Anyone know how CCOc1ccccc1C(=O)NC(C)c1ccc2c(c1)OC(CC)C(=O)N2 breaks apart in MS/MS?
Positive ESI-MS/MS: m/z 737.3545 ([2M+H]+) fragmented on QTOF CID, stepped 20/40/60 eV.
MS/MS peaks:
149.0602 5
166.0867 6
204.1025 100
Ion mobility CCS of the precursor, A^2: 262.4
